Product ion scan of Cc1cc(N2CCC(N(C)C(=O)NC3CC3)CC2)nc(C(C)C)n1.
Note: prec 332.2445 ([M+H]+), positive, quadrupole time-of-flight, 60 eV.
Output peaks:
S over 30%: [164.1187 [C9H14N3+]]
M 5 to 30%: [137.1079 [C8H13N2+] 149.0967 218.1660 [C13H20N3+] 249.2082 [C14H25N4+]]
W up to 5%: [121.0769 [C7H9N2+] 122.0844 [C7H10N2+] 135.0925 [C8H11N2+] 148.0877 [C8H10N3+] 152.1190 [C8H14N3+] 176.1192 [C10H14N3+] 178.1343 [C10H16N3+] 190.1346 [C11H16N3+] 233.1768 [C13H21N4+]]
